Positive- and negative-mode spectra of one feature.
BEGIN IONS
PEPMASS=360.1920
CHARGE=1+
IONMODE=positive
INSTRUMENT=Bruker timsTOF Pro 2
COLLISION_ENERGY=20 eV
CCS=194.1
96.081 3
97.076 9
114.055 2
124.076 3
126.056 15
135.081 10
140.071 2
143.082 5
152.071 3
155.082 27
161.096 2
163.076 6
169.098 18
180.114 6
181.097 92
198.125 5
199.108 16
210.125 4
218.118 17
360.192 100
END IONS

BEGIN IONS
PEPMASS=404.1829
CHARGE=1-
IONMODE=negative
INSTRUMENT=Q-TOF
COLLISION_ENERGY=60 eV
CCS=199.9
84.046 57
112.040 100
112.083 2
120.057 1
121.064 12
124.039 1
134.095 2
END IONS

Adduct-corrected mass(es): 359.1847 from 360.1920 as [M+H]+, 359.1847 from 404.1829 as [M+HCOO]-.
{"formula": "C19H25N3O4", "fragments": "from the [M+H]+ precursor, 218.118 C13H16NO2+; 199.108 C9H15N2O3+; 181.097 C9H13N2O2+; 169.098 C8H13N2O2+; 155.082 C7H11N2O2+", "smiles": "CNC(=O)C1CC(=O)N(C2CN(C(=O)COc3cc(C)cc(C)c3)C2)C1"}
